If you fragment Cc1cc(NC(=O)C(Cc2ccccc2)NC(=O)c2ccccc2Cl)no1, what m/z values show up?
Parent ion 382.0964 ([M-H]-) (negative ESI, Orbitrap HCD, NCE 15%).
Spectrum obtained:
97.040 31 C4H5N2O-
193.016 21 C9H6ClN2O-
213.053 22
215.068 3
226.097 19
227.081 8 C13H11N2O2-
228.076 4 C12H10N3O2-
240.040 2 C12H6N3O3-
255.063 13 C13H9N3O3-
284.047 25
290.092 14
304.107 100 C18H14N3O2-
318.123 2 C19H16N3O2-
331.094 21 C19H13N3O3-
340.084 28 C18H15ClN3O2-
346.117 30 C20H16N3O3-
382.094 32 C20H17ClN3O3-
